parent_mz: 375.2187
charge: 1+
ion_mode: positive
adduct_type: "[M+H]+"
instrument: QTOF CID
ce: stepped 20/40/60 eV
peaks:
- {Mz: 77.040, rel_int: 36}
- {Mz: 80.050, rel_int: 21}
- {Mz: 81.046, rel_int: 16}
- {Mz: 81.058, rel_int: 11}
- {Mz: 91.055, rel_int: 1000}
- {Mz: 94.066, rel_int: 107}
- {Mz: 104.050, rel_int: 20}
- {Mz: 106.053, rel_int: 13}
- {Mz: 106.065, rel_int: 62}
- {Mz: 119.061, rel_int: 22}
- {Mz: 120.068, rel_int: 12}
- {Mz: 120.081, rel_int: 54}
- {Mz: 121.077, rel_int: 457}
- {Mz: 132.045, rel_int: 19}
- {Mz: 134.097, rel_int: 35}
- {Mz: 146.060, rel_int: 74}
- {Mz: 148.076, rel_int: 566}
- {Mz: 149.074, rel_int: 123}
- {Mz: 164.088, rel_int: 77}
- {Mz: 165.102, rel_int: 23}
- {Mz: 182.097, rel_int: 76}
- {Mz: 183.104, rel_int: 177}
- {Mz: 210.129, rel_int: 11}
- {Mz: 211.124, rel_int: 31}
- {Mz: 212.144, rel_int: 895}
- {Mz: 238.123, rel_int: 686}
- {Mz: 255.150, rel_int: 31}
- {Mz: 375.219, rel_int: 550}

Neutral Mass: 374.2107
Precursor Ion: C23H27N4O+
Fragments: 238.123 C16H16NO+, 212.144 C15H18N+, 183.104 C13H13N+, 182.097 C13H12N+, 148.076 C9H10NO+, 121.077 C7H9N2+, 94.066 C6H8N+, 91.055 C7H7+
Diagnostic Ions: 91.055 = benzyl/tropylium, 77.040 = phenyl
Formula: C23H26N4O
Rdbe: 13
Groups: amide, aniline nitrogen, benzene ring, pyrazole
Name: 4-[benzyl(ethyl)amino]-N-(4,5,6,7-tetrahydro-1H-indazol-5-yl)benzamide
Smiles: CCN(Cc1ccccc1)c1ccc(C(=O)NC2CCc3[nH]ncc3C2)cc1
